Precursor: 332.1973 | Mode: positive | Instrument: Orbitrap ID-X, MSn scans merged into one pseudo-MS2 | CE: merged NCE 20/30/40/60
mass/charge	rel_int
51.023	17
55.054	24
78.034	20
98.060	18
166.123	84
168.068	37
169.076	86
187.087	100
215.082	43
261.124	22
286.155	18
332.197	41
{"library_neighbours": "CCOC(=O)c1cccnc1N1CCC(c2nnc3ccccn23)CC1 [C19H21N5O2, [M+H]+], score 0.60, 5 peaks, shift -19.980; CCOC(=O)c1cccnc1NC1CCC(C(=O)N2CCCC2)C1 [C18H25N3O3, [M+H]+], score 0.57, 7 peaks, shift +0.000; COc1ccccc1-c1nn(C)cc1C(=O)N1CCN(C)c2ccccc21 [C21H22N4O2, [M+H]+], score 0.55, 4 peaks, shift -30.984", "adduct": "[M+H]+", "candidate_formulas": "C18H25N3O3 (+1.3 ppm), C16H27F2N3S (+2.0 ppm), C15H29ClF3NO (+3.2 ppm); 13 CHNOPSFCl formulas within 5 ppm", "formula": "C18H25N3O3", "fragments": "187.087 C11H11N2O+, 169.076 C11H9N2+, 166.123 C10H16NO+", "smiles": "CCOC(=O)c1cccnc1N1CCC(C(=O)N2CCCC2)CC1"}
